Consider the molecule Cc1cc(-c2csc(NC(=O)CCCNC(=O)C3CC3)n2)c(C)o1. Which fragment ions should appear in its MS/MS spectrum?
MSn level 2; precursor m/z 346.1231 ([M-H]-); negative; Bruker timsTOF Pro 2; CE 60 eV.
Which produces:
(159.057, 0.54)
(151.034, 1.00) C7H7N2S-
(151.022, 0.38)
(149.018, 0.48) C7H5N2S-
(120.033, 0.62) C6H4N2O-
(117.047, 0.51)
(81.975, 0.65) C3NS-
(81.045, 0.36) C4H5N2-
